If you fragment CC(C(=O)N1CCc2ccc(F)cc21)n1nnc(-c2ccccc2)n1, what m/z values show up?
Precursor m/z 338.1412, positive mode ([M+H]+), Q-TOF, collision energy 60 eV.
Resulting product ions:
M/Z,RA,annotation
103.0550,0.19,
109.0455,0.26,C7H6F+
135.0492,0.58,C8H6FN+
136.0566,0.47,C8H7FN+
144.0813,0.19,C10H10N+
148.0566,0.60,C9H7FN+
149.0641,0.54,C9H8FN+
164.0876,1.00,C10H11FN+
Ion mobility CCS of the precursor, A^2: 183.3
